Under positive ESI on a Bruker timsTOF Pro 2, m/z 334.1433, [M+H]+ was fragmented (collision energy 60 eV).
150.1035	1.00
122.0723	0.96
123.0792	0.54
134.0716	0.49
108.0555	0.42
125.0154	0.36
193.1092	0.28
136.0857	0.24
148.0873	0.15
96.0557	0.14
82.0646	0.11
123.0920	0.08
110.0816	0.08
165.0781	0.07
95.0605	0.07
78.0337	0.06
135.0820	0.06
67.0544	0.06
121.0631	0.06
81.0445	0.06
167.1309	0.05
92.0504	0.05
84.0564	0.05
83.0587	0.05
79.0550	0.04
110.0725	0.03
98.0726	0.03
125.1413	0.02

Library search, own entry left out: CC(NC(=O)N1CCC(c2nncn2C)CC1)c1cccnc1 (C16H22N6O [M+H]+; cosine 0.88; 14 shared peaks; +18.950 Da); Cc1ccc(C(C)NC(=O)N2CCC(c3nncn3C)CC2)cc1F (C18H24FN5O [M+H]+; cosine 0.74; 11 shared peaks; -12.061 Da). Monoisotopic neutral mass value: 333.1356. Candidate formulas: C13H20F5NO3 (-0.9 ppm), C16H20ClN5O (+1.2 ppm), C11H26ClFN3O3P (-7.2 ppm); 55 CHNOPSFCl formulas within 10 ppm. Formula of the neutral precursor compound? C16H20ClN5O. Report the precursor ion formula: C16H21ClN5O+. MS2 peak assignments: 193.1092 C9H13N4O+; 136.0857 C7H10N3+; 134.0716 C7H8N3+; 125.0154 C7H6Cl+; 108.0555 C5H6N3+. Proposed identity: N-[(2-chlorophenyl)methyl]-4-(4-methyl-4H-1,2,4-triazol-3-yl)piperidine-1-carboxamide. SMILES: Cn1cnnc1C1CCN(C(=O)NCc2ccccc2Cl)CC1.
